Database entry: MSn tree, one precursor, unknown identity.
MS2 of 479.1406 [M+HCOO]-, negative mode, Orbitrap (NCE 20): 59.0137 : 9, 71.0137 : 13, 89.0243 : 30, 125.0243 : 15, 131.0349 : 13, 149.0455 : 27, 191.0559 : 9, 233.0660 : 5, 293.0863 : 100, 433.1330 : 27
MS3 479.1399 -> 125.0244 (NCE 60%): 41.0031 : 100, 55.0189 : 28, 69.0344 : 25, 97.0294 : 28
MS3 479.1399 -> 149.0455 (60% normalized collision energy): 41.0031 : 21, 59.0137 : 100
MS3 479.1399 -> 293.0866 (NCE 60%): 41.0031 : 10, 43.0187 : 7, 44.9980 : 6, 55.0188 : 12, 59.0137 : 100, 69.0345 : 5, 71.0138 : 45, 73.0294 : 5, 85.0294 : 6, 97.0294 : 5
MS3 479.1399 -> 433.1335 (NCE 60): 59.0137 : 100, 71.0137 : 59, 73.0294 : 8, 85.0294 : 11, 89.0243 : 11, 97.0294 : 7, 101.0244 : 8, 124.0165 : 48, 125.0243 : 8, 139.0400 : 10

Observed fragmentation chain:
C19H27O14- -(C13H22O11)-> C6H5O3-
C19H27O14- -(C14H18O9)-> C5H9O5-
C19H27O14- -(C8H10O5)-> C11H17O9-
C19H27O14- -(CH2O2)-> C18H25O12-
FORMULA: C18H26O12
SMILES: O(CC1OC(Oc2ccc(O)c(OC)c2)C(O)C(O)C1O)C1OCC(O)C(O)C1O
NAME: 2-(4-Hydroxy-3-methoxyphenoxy)-6-[(3,4,5-trihydroxyoxan-2-yl)oxymethyl]oxane-3,4,5-triol
REPORTED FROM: Atractylodes lancea, Atractylodes japonica
